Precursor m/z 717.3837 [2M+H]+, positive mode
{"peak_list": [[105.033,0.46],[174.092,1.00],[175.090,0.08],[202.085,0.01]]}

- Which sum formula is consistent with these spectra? C20H26N2O4
- Diagnostic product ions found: 105.033 = benzoyl
- Structure, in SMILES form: O=C(C1CCCN1C(=O)c1ccccc1)N1CCOC2(CCOCC2)C1
- Which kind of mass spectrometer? Bruker timsTOF Pro 2
- Energy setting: 60 eV
- Collision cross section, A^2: 260.6
